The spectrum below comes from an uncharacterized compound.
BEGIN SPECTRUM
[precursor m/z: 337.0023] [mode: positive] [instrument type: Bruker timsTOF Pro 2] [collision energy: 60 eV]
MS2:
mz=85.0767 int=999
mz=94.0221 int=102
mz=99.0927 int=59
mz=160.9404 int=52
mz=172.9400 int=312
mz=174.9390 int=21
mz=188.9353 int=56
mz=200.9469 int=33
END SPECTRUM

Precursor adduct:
[M+H]+
Interpreted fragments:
172.9400 C6H3BrF+, 99.0927 C5H11N2+, 94.0221 C6H3F+, 85.0767 C4H9N2+
Based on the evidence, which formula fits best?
C11H14BrFN2O2S
What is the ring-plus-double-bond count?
5
Deduced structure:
CC1CNCCN1S(=O)(=O)c1ccc(F)cc1Br
